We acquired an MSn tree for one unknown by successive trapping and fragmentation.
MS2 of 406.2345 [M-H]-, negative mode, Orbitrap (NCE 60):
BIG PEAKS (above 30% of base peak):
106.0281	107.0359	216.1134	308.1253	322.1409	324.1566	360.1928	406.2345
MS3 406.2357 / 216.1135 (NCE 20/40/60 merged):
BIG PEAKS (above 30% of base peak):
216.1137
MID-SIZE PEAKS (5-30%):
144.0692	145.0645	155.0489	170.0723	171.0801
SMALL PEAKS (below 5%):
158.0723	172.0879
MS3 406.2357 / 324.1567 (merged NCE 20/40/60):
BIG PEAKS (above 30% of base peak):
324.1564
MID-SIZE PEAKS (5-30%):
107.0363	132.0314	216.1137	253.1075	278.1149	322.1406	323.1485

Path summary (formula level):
C22H28N7O-, minus C6H10 gives C16H18N7O-
formula	C22H29N7O
smiles	Cc1cc(N2CCOCC2)ccc1Nc1nc(NC2CCCCC2)c2[nH]cnc2n1
